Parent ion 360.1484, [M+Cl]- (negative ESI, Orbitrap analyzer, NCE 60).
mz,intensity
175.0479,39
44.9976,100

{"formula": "C19H23N3O2", "name": "N-BENZYL-6-OXO-1-[2-(PYRROLIDIN-1-YL)ETHYL]-1,6-DIHYDROPYRIDINE-3-CARBOXAMIDE", "smiles": "O=C(NCc1ccccc1)c1ccc(=O)n(CCN2CCCC2)c1"}
